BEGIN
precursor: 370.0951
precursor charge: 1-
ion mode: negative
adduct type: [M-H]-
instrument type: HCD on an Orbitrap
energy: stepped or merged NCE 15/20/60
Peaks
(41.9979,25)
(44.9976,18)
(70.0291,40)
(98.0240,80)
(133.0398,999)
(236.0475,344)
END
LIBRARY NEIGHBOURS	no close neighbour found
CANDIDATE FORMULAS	C14H18ClF4N3O2 (0.0 ppm), C14H20F3NO5S (+2.6 ppm), C19H18ClN3O3 (-3.5 ppm); 58 CHNOPSFCl formulas within 5 ppm
FORMULA	C19H18ClN3O3
CLASS	Organoheterocyclic compounds / Benzisoxazoles
SMILES	O=C(CCC(=O)Nc1noc2ccccc12)NCCc1ccc(Cl)cc1
NAME	N-(1,2-BENZOXAZOL-3-YL)-N'-[2-(4-CHLOROPHENYL)ETHYL]BUTANEDIAMIDE
